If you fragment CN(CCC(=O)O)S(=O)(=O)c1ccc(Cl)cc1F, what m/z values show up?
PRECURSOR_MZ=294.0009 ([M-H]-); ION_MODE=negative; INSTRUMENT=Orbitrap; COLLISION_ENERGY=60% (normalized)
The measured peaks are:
41.9980 0.03
63.9619 0.09
64.9697 0.40
108.9845 0.46
111.0001 0.28
122.9875 0.11
126.9949 0.11
128.9906 1.00
138.0110 0.14
138.9822 0.02
141.9821 0.03
154.9898 0.04
172.9804 0.03
174.9618 0.49
